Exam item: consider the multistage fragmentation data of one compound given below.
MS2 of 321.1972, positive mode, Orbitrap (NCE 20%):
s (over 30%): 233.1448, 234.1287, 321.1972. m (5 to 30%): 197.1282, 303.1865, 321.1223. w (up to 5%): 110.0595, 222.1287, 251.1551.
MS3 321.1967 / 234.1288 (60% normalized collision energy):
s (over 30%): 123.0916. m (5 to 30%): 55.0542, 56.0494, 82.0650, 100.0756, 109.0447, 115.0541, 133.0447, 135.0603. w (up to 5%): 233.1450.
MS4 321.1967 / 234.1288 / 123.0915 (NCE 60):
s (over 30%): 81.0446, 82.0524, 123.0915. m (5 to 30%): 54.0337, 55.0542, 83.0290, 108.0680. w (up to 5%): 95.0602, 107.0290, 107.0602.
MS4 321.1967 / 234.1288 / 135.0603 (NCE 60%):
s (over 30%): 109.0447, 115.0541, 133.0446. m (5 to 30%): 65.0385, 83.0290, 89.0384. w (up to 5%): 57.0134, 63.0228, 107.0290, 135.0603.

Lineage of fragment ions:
C18H26FN2O2+, minus C4H9NO gives C14H17FNO+, minus C5H9NO gives C9H8F+
- By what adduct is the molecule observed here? [M+H]+
- What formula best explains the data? C18H25FN2O2
- Write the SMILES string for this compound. CC(C)C(=O)NCC(Cc1cccc(F)c1)N1CCCCC1=O
